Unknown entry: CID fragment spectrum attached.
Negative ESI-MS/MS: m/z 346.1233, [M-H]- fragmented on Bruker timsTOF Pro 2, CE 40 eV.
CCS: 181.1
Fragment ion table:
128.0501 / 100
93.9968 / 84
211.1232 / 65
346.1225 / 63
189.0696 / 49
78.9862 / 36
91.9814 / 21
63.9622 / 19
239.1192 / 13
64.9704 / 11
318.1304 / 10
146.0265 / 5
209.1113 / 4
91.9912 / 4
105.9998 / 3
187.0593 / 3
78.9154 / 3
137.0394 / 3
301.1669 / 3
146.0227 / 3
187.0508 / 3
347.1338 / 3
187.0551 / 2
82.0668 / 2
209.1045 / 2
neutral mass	347.1304
precursor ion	C17H20N3O3S-
fragments	239.1192 C15H15N2O-; 211.1232 C14H15N2-; 189.0696 C7H13N2O2S-; 93.9968 CH4NO2S-; 91.9814 CH2NO2S-; 78.9862 CH3O2S-; 64.9704 HO2S-; 63.9622 O2S-
formula	C17H21N3O3S
rdbe	9
smiles	CS(=O)(=O)NCC1CCCN(C(=O)c2nccc3ccccc23)C1
